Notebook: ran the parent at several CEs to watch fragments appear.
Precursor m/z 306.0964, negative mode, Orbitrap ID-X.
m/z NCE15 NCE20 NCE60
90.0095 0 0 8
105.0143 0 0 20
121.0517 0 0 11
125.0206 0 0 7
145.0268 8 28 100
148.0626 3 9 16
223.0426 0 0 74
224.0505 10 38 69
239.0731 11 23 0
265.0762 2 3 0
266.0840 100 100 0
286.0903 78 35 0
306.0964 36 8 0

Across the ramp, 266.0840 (C14H9FN5-) is the base peak at the low end and 145.0268 (C7H4F3-) at the high end.
{"adduct": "[M-H]-", "fragments": "286.0903 C14H10F2N5-; 266.0840 C14H9FN5-; 148.0626 C6H6N5-; 145.0268 C7H4F3-; 121.0517 C5H5N4-; 105.0143 C7H2F-", "formula": "C14H12F3N5", "smiles": "Cn1ncc2c(NCCc3ccc(F)c(F)c3F)ncnc21"}
